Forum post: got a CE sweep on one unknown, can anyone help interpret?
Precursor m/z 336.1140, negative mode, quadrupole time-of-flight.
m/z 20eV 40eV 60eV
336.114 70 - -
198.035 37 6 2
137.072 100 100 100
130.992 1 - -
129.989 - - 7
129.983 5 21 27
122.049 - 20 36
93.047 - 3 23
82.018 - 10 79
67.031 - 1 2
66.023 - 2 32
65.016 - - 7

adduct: [M-H]-
formula: C14H19N5O3S
smiles: O=S(=O)(c1c[nH]cn1)N1CCC(Oc2cccnc2N(C)C)C1
